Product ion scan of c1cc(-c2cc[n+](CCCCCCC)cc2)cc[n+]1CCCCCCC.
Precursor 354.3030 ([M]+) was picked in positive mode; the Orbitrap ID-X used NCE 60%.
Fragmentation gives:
{"mz": [57.070, 157.076, 255.186],
 "RelativeIntensity": [22, 100, 41]}
